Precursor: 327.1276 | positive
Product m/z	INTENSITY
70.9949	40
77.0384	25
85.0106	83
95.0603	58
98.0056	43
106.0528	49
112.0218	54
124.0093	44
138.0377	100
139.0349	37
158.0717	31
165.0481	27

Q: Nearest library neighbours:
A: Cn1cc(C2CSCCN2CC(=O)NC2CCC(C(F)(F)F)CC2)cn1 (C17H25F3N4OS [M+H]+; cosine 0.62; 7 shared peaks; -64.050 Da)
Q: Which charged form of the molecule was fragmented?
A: [M+H]+
Q: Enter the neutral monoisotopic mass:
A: 326.1201
Q: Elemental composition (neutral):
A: C17H18N4OS
Q: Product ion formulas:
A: 77.0384 C6H5+
Q: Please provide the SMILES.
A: Cn1cc(-c2csc(C(C)(C)NC(=O)c3ccccc3)n2)cn1
Q: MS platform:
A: Bruker timsTOF Pro 2
Q: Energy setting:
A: 60 eV
Q: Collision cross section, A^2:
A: 179.3
